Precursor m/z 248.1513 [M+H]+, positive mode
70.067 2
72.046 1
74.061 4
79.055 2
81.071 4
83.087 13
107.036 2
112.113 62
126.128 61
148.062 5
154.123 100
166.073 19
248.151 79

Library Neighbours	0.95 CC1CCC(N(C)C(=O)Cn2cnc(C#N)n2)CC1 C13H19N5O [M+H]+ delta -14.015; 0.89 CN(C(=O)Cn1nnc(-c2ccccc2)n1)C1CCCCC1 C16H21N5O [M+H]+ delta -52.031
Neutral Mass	247.1433
Formula	C12H17N5O
Fragments	166.073 C6H8N5O+, 154.123 C9H16NO+, 148.062 C6H6N5+, 126.128 C8H16N+, 112.113 C7H14N+, 83.087 C6H11+, 81.071 C6H9+, 74.061 C3H8NO+
Smiles	C(#N)c1ncn(CC(=O)N(C)C2CCCCC2)n1
Instrument	Bruker timsTOF Pro 2
Collision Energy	stepped 20/40/60 eV
Ccs	166.8
